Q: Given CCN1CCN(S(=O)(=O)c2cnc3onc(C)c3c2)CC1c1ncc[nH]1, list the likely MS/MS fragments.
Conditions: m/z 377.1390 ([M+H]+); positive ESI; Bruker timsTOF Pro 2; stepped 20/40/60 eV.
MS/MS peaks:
m/z,intensity,Ion
111.0920,100,C6H11N2+
69.0448,58,C3H5N2+
309.1019,56,C13H17N4O3S+
377.1392,35,C16H21N6O3S+
83.0604,18,C4H7N2+
96.0684,13,C5H8N2+
97.0758,9,C5H9N2+
311.1004,5,
95.0606,3,C5H7N2+
82.0525,3,C4H6N2+
CCS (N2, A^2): 188.5
